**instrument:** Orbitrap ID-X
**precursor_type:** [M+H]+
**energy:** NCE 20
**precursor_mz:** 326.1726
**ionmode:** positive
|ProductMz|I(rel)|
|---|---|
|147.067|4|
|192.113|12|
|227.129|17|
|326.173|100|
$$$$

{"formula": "C16H19N7O", "smiles": "Cn1c(C2C(C3CC3)CCN2c2ncnn3cccc23)n[nH]c1=O"}
